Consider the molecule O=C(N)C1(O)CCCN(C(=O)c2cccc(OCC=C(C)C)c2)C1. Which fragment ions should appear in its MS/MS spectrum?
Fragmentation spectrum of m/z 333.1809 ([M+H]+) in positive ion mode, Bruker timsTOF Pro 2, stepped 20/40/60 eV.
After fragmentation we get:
# Major (30-100%)
121.0290,93.0341,189.0917
# Moderate (5-30%)
265.1190,333.1813,127.0872,220.0975
# Minor (0-5%)
288.1602,65.0395
